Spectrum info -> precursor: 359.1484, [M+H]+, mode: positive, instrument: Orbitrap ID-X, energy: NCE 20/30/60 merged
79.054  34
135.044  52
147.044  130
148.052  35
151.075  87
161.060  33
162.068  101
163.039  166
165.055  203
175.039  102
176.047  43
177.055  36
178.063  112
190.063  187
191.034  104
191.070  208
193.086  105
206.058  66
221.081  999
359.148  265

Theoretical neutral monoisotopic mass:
358.1416
Candidate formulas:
C12H26N2O8S (+0.4 ppm), C20H22O6 (-1.4 ppm), C11H24F2N6OS2 (-2.7 ppm), C14H27ClO8 (+4.7 ppm); 41 CHNOPSFCl formulas within 5 ppm
Neutral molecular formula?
C20H22O6
Parent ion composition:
C20H23O6+
Any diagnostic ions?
163.039 = caffeoyl acylium, 147.044 = coumaroyl acylium
Class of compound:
Phenylpropanoids and polyketides > Linear 1,3-diarylpropanoids > Chalcones and dihydrochalcones
Which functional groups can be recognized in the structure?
ketone, methoxy, benzene ring
Proposed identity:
MD2-IN-1
Best-matching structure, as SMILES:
COc1ccc(C(=O)C=Cc2cc(OC)c(OC)c(OC)c2)cc1OC
